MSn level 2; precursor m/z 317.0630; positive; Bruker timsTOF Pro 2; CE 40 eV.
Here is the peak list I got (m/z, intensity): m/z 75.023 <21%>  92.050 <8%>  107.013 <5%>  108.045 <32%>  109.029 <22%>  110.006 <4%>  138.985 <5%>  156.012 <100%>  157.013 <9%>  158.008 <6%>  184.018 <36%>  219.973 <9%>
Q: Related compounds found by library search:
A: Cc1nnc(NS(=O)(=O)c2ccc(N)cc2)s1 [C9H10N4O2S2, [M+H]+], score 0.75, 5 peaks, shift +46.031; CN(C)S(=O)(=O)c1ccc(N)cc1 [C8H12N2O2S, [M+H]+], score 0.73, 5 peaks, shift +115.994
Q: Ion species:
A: [M+H]+
Q: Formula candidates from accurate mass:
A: C12H16N2O4S2 (+1.8 ppm), C14H18Cl2N2S (-3.3 ppm), C9H14F2N2O6S (+5.3 ppm), C12H13FN2O5S (+8.9 ppm); 82 CHNOPSFCl formulas within 10 ppm
Q: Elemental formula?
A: C12H16N2O4S2
Q: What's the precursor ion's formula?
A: C12H17N2O4S2+
Q: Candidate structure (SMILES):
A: CC1=CCN(S(=O)(=O)c2cccc(S(N)(=O)=O)c2)CC1
